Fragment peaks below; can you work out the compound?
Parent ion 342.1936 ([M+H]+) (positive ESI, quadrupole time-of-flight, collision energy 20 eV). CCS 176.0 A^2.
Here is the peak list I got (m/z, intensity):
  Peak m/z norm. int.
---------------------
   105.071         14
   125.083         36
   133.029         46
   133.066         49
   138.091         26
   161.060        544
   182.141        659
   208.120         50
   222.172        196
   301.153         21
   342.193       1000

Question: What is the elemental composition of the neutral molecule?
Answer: C18H23N5O2
Question: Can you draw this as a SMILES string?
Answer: C=CCOc1ccccc1C(=O)N1CCN(c2nnc(C)n2C)CC1
